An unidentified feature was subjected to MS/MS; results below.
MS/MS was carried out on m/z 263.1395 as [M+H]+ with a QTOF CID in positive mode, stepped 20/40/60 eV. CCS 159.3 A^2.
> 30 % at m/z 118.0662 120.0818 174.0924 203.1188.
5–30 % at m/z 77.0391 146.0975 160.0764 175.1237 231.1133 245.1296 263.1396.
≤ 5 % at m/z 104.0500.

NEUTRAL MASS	262.1317
PRECURSOR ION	C14H19N2O3+
FRAGMENTS	203.1188 C12H15N2O+, 174.0924 C11H12NO+, 120.0818 C8H10N+, 118.0662 C8H8N+, 77.0391 C6H5+
DIAGNOSTIC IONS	77.0391 = phenyl
FORMULA	C14H18N2O3
RDBE	7
GROUPS	amide; lactam; methoxy; benzene ring
SMILES	COCC(=O)NC1CC(C)N(c2ccccc2)C1=O
NAME	2-methoxy-N-(5-methyl-2-oxo-1-phenylpyrrolidin-3-yl)acetamide
